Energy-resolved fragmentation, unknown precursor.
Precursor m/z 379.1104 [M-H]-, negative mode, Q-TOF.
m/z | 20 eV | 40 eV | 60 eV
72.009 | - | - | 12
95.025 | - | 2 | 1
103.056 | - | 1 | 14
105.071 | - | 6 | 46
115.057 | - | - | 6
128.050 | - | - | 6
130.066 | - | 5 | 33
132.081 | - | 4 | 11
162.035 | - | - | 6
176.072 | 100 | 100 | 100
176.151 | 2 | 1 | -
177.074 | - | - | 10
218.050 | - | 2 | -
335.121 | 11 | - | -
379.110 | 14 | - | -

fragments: 335.121 C20H16FN2O2-; 176.072 C10H10NO2-; 132.081 C9H10N-; 130.066 C9H8N-; 105.071 C8H9-; 103.056 C8H7-; 72.009 C2H2NO2-
formula: C21H17FN2O4
smiles: c1cc(F)ccc1-c1nc(CC(=O)N2Cc3ccccc3CC2C(=O)O)co1
